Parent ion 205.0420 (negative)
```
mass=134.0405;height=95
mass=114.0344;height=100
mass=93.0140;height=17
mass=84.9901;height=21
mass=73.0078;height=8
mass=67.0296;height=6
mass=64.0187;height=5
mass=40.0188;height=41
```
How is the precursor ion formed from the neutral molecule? [M-H]-. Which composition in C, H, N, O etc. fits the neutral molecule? C10H7FN2O2. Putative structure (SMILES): O=C(O)c1c(F)cccc1-n1cccn1. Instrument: Orbitrap ID-X. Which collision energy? 60% (normalized).
